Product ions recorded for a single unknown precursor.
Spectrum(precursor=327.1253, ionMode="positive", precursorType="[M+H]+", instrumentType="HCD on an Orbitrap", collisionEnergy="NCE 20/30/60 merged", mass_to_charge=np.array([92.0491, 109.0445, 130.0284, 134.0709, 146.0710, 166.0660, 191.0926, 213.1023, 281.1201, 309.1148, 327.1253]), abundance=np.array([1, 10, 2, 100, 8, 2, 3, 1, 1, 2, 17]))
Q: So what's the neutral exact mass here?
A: 326.1179
Q: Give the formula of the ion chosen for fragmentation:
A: C17H16FN4O2+
Q: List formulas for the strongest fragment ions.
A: 146.0710 C8H8N3+; 134.0709 C7H8N3+; 109.0445 C7H6F+
Q: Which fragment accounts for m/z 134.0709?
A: C7H8N3+
Q: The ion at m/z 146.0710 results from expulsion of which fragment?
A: C9H8FNO2
Q: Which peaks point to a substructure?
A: 109.0445 = fluorobenzyl
Q: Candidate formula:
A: C17H15FN4O2
Q: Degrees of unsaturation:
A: 12
Q: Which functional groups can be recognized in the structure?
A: amide; benzene ring; imidazole; aryl fluoride
Q: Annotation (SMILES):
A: O=C(Cc1ccccc1F)NCC(=O)Nc1nc2ccccc2[nH]1
Q: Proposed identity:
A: N-{[(1H-1,3-BENZODIAZOL-2-YL)CARBAMOYL]METHYL}-2-(2-FLUOROPHENYL)ACETAMIDE
